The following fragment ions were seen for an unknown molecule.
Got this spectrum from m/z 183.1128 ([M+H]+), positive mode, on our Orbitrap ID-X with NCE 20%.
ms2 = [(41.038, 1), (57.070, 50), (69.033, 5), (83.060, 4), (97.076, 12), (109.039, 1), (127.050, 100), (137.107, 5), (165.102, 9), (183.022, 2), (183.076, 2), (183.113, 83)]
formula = C9H14N2O2
smiles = Cc1c(C(=O)O)cnn1CC(C)C
